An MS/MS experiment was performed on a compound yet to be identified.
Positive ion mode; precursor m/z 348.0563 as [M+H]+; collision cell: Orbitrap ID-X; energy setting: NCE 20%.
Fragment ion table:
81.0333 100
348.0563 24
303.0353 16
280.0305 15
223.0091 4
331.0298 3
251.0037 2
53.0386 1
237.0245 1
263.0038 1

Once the [M+H]+ adduct is accounted for, M = 348.0563 - 1.0073 = 347.0490 Da.
formula_candidates=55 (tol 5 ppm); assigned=C16H14ClN3O2S; error=-1.4 ppm; rdbe=11
Product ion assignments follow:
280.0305 C12H11ClN3OS+, loss of C4H4O
223.0091 C10H8ClN2S+, loss of C6H7NO2
81.0333 C5H5O+, loss of C11H10ClN3OS
Annotation: c1(Cl)cccc(Nc2nc(CC(=O)NCc3ccco3)cs2)c1, C16H14ClN3O2S
